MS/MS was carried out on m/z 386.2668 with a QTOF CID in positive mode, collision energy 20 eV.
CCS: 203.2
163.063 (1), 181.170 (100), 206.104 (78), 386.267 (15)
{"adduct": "[M+H]+", "formula": "C20H31N7O", "fragments": "206.104 C9H12N5O+, 181.170 C11H21N2+", "smiles": "O=C(Nc1cnc(N2CCNCC2)nc1)N1CCN(C2CC3CCC2C3)CC1"}
